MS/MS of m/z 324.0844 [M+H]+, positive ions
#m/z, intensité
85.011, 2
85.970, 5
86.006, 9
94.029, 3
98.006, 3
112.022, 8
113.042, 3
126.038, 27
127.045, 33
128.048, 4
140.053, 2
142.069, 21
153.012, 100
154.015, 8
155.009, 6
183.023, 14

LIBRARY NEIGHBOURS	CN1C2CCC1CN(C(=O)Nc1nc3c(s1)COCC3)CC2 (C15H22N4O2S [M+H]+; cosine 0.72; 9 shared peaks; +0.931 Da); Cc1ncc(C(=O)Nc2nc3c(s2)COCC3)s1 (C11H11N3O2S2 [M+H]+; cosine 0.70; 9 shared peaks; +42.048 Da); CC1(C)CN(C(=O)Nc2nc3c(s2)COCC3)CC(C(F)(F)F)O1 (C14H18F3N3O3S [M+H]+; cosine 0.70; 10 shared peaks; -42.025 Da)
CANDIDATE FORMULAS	C14H17N3O2S2 (+2.8 ppm), C8H19FNO9P (-3.2 ppm), C16H18ClNO2S (+7.6 ppm); 73 CHNOPSFCl formulas within 10 ppm
FORMULA	C14H17N3O2S2
FRAGMENTS	183.023 C7H7N2O2S+, 153.012 C6H5N2OS+, 142.069 C7H12NS+, 127.045 C6H9NS+, 126.038 C6H8NS+
SMILES	CC(C)(C)c1ncsc1C(=O)Nc1nc2c(s1)COCC2
INSTRUMENT	Bruker timsTOF Pro 2
COLLISION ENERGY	60 eV
CCS	178.3
